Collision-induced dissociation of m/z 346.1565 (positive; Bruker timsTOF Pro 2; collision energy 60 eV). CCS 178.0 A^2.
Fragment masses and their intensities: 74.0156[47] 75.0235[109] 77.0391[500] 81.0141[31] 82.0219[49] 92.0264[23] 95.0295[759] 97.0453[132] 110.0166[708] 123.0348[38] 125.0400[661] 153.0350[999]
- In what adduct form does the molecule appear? [M+H]+
- What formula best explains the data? C18H20FN3O3
- 2D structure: COc1cccc(C(=O)N2CCCC(c3noc(C4CC4)n3)C2)c1F
